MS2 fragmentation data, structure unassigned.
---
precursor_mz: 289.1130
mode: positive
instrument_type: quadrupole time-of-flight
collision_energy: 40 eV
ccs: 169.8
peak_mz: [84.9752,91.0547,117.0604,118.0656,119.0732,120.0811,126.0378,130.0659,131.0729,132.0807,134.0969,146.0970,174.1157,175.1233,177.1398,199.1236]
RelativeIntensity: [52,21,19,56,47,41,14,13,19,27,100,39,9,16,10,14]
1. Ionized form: [M+H]+
2. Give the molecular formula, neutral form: C14H16N4OS
3. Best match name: 1-(2-methylphenyl)-4-(1,2,3-thiadiazole-5-carbonyl)piperazine
4. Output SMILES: Cc1ccccc1N1CCN(C(=O)c2cnns2)CC1
